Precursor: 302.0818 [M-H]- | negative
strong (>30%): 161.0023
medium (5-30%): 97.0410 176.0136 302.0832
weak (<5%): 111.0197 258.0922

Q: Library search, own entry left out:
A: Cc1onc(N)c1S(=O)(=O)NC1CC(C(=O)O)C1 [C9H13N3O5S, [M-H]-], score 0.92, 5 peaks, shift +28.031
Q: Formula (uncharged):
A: C11H17N3O5S
Q: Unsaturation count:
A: 5
Q: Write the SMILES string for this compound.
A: C1CCN(S(=O)(=O)c2c(N)noc2C)C1(CC)C(=O)O
Q: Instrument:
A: Bruker timsTOF Pro 2
Q: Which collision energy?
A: stepped 20/40/60 eV
Q: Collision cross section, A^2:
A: 161.2
